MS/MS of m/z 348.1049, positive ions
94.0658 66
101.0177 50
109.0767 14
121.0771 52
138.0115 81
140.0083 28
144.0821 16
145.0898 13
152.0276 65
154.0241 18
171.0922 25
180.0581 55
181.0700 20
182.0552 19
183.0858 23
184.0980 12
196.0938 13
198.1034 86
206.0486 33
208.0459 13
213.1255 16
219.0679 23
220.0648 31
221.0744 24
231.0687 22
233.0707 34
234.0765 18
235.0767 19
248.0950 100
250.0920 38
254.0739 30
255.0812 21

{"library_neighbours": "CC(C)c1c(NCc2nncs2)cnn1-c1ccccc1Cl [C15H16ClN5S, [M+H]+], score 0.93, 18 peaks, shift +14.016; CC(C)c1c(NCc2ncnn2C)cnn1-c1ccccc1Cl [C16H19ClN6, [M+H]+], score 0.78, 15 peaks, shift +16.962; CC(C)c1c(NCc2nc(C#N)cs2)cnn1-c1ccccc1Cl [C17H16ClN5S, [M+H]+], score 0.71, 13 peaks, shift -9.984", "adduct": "[M+H]+", "formula": "C16H18ClN5S", "smiles": "Cc1nnc(CNc2cnn(-c3ccccc3Cl)c2C(C)C)s1", "instrument": "Bruker timsTOF Pro 2", "collision_energy": "40 eV", "ccs": "181.2"}
